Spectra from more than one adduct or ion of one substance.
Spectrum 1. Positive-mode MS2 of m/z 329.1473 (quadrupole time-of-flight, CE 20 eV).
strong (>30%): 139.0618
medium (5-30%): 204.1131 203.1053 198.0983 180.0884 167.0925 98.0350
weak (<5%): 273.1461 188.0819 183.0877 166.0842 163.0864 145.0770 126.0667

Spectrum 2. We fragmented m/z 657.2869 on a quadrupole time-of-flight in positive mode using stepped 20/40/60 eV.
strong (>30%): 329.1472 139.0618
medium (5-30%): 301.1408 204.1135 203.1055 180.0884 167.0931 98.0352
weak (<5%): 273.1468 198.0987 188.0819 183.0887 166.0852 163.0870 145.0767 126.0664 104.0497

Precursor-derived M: 328.1400 from 329.1473 as [M+H]+, 328.1398 from 657.2869 as [2M+H]+.
1. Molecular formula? C14H16N8O2
2. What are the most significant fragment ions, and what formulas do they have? from the [M+H]+ precursor, 183.0877 C7H11N4O2+, 167.0925 C7H11N4O+, 139.0618 C5H7N4O+, 98.0350 C3H4N3O+
3. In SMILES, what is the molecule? c1ccc(-c2nnn(C(C)C(=O)N(C)Cc3n[nH]c(=O)[nH]3)n2)cc1
